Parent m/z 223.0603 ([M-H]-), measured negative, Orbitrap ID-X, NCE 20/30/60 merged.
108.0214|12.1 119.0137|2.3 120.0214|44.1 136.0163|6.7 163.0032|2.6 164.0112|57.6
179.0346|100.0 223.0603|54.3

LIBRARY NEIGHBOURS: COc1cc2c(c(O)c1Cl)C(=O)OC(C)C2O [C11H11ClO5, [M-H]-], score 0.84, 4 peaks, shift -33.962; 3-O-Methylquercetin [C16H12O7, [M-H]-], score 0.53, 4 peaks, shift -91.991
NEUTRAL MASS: 224.0685
FORMULA: C11H12O5
RDBE: 6
CLASS: Organoheterocyclic compounds > Benzopyrans > 2-benzopyrans
SMILES: COc1cc(O)c2c(c1)C(O)C(C)OC2=O
